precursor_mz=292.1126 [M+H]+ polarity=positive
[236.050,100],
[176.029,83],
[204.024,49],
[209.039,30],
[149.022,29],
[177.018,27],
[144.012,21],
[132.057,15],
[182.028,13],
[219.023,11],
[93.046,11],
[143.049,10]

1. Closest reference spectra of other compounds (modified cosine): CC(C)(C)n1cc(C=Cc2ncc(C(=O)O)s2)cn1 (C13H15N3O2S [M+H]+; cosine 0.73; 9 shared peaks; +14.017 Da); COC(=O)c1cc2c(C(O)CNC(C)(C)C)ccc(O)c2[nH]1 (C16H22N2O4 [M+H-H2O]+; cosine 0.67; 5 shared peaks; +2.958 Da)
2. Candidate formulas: C9H20F3N3S2 (+0.9 ppm), C6H19ClFN7OS (+3.1 ppm), C14H17N3O2S (+4.0 ppm), C13H19ClFNO3 (+5.4 ppm); 39 CHNOPSFCl formulas within 10 ppm
3. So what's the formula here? C14H17N3O2S
4. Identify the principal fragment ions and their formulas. 236.050 C10H10N3O2S+; 219.023 C10H7N2O2S+; 204.024 C9H6N3OS+; 176.029 C8H6N3S+; 144.012 C5H6NO2S+; 93.046 C5H5N2+
5. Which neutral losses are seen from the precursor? C4H8 (butene) to 236.050
6. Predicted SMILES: O=C(OC)c1cnc(C=Cc2cnn(C(C)(C)C)c2)s1
7. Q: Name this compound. methyl 2-[2-(1-tert-butyl-1H-pyrazol-4-yl)ethenyl]-1,3-thiazole-5-carboxylate
8. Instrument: Bruker timsTOF Pro 2
9. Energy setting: 40 eV
